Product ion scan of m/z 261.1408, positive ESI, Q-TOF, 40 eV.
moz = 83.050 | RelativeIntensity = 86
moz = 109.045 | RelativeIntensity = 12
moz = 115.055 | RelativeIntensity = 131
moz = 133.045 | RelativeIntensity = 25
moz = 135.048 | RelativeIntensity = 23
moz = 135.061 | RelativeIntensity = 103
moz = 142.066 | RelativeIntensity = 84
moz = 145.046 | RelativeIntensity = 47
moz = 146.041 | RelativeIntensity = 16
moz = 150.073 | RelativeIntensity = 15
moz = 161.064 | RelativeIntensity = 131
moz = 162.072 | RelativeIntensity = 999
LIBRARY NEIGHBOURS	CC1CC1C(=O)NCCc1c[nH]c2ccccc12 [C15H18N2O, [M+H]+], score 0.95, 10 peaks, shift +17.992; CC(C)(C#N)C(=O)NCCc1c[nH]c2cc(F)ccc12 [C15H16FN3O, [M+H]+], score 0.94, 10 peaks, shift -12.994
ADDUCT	[M+H]+
FORMULA	C15H17FN2O
FRAGMENTS	162.072 C10H9FN+, 161.064 C10H8FN+, 145.046 C10H6F+, 83.050 C5H7O+
RDBE	8
SMILES	CC1CC1C(=O)NCCc1c[nH]c2cc(F)ccc12
